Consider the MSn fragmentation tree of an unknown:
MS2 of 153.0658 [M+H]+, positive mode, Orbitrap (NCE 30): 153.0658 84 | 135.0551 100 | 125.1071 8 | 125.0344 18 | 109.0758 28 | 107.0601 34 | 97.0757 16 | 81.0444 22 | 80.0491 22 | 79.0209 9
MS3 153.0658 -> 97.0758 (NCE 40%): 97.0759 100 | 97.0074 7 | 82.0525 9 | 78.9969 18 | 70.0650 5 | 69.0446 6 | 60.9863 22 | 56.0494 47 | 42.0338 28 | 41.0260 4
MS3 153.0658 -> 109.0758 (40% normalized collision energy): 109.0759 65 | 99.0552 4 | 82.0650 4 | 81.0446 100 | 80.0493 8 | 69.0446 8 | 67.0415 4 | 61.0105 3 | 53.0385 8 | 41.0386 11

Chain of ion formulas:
C7H9N2O2+ -(C2O2)-> C5H9N2+
C7H9N2O2+ -(CO2)-> C6H9N2+
Q: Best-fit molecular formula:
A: C7H8N2O2
Q: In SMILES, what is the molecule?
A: O=C(O)c1cnn2c1CCC2
Q: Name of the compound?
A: 5,6-Dihydro-4H-pyrrolo[1,2-b]pyrazole-3-carboxylic acid
